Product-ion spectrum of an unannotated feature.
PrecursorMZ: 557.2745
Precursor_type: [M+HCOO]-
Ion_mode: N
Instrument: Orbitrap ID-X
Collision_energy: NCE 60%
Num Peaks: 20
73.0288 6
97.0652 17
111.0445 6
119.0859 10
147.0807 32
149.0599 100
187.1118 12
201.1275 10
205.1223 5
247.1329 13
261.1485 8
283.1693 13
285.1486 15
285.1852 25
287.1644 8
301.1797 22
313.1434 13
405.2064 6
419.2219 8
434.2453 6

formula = C30H40O7
name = Ganoderenic Acid D
smiles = CC(=CC(=O)CC(C)C(=O)O)C1CC(=O)C2(C)C3=C(C(=O)CC12C)C1(C)CCC(=O)C(C)(C)C1CC3O
main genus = Ganoderma
